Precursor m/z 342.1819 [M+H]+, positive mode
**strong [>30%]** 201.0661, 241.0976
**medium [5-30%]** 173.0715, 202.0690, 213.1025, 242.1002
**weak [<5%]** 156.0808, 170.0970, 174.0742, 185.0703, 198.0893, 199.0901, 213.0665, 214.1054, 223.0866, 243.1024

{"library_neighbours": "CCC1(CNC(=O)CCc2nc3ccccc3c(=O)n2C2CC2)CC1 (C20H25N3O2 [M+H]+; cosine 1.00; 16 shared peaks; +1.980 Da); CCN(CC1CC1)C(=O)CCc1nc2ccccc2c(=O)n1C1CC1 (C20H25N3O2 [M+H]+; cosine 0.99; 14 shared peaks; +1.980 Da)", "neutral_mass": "341.1739", "formula": "C19H23N3O3", "groups": "amide, benzene ring, morpholine, pyrimidine", "smiles": "CC1CN(C(=O)CCc2nc3ccccc3c(=O)n2C2CC2)CCO1", "instrument": "Bruker timsTOF Pro 2", "collision_energy": "40 eV", "ccs": "184.7"}
